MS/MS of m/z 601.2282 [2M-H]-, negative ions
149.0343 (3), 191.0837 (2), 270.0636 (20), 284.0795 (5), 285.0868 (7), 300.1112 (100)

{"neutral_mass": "301.1175", "formula": "C14H15N5O3", "smiles": "COc1ccc(CNc2nc(=O)c3cn[nH]c3[nH]2)cc1OC", "instrument": "Bruker timsTOF Pro 2", "collision_energy": "20/40/60 eV combined", "ccs": "234.3"}
